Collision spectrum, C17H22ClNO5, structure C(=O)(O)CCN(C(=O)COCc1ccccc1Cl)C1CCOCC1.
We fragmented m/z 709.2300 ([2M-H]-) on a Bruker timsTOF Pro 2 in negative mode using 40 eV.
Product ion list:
142.087  120 [C7H12NO2-] / 172.098  133 [C8H14NO3-] / 282.090  477 [C14H17ClNO3-] / 354.111  1000 [C17H21ClNO5-]
